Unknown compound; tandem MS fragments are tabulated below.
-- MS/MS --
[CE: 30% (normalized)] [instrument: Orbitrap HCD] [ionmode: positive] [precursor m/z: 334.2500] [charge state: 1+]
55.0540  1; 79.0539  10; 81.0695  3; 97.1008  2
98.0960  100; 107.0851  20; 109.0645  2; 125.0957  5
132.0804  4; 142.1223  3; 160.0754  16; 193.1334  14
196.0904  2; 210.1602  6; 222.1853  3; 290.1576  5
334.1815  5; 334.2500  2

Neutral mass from [M+H]+: 334.2500 - 1.0073 = 333.2427 Da.
Tolerance 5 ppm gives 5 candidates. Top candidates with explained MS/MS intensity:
C12H31N9S +1.2 ppm, 70%
C17H36NO3P -1.7 ppm, 62%
C19H31N3O2 +3.3 ppm, 96%
Under C19H31N3O2, m/z 160.0754 reads as C10H10NO+; under C12H31N9S it has no valid formula.
Fragments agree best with C19H31N3O2, which has 6 rings plus double bonds and a +3.3 ppm error.
Fragment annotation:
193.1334 C11H17N2O+, loss of C8H15NO
160.0754 C10H10NO+, loss of C9H22N2O
107.0851 C8H11+, loss of C11H21N3O2
98.0960 C6H12N+, loss of C13H20N2O2
79.0539 C6H7+, loss of C13H25N3O2
For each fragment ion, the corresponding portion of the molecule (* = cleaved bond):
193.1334 *C1(c2nc(C(C)C)no2)CCCCC1
98.0960 *NC1(*)CCCCC1
79.0539 *C1(*)CCCCC1
This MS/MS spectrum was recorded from CC(C)c1noc(C2(NC(=O)CCC3CCCC3)CCCCC2)n1, which has the formula C19H31N3O2.
